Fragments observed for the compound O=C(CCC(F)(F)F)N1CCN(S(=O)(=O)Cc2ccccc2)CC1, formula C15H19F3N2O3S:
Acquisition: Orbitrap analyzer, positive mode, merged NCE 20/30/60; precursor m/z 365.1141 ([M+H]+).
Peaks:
81.069 3
91.054 100 C7H7+
98.060 6 C5H8NO+
171.112 4
209.089 7
221.103 3
263.150 3
287.148 3
301.152 9
